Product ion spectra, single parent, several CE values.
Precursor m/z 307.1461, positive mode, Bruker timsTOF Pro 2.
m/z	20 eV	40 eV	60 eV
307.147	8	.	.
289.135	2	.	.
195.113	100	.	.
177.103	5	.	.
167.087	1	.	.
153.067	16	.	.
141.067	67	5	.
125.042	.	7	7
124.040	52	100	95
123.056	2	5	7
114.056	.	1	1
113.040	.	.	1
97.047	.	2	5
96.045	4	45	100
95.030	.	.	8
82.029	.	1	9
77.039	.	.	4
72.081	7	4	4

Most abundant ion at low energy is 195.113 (C10H15N2O2+); at high energy it is 96.045 (C5H6NO+).
ADDUCT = [M+H]+
FORMULA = C16H19FN2O3
SMILES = CCC(CNC(=O)Cc1cc(C)on1)Oc1cccc(F)c1
